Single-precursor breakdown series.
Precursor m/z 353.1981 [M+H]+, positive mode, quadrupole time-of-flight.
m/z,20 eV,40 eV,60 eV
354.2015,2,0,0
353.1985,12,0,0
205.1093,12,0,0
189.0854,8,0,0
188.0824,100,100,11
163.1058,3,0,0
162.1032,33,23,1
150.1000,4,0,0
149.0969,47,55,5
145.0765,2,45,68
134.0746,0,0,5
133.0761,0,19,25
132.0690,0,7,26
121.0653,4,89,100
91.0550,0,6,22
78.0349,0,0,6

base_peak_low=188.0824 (C10H10N3O+); base_peak_high=121.0653 (C8H9O+)
- Major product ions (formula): 205.1093 C10H13N4O+, 188.0824 C10H10N3O+, 162.1032 C9H12N3+, 149.0969 C10H13O+, 145.0765 C9H9N2+, 133.0761 C8H9N2+, 132.0690 C8H8N2+, 121.0653 C8H9O+
- Assigned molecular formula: C20H24N4O2
- Structure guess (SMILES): CCC(NC(=O)NCCc1cn2ccccc2n1)c1ccc(OC)cc1
